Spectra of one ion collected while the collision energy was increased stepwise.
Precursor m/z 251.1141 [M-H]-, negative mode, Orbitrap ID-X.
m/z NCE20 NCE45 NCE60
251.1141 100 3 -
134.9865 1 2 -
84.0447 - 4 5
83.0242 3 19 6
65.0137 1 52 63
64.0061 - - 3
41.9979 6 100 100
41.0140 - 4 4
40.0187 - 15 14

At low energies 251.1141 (C11H15N4O3-) dominates the spectrum; 41.9979 (CNO-) does so at high energies.
{"formula": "C11H16N4O3", "smiles": "O=C1CC(C(=O)NCCCN2CCCC2=O)=NN1"}
